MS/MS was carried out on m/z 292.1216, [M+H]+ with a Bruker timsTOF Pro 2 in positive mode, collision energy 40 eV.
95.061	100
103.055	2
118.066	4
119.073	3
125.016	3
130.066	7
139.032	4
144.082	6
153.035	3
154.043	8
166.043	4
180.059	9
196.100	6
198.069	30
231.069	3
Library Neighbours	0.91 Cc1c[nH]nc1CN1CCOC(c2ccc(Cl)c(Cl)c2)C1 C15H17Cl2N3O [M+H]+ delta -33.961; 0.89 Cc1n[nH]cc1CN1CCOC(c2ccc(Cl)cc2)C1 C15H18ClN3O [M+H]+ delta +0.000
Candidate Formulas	C11H19FN3O3P (-1.7 ppm), C15H18ClN3O (+1.7 ppm), C13H14FN5O2 (+4.0 ppm); 30 CHNOPSFCl formulas within 10 ppm
Formula	C15H18ClN3O
Fragments	198.069 C10H13ClNO+; 196.100 C13H12N2+; 180.059 C10H11ClN+; 166.043 C9H9ClN+; 154.043 C8H9ClN+; 144.082 C10H10N+; 130.066 C9H8N+; 95.061 C5H7N2+
Groups	tertiary amine, benzene ring, morpholine, pyrazole, aryl chloride
Smiles	c1(Cl)ccccc1C1CN(Cc2n[nH]cc2C)CCO1
Name	2-(2-chlorophenyl)-4-[(4-methyl-1H-pyrazol-3-yl)methyl]morpholine
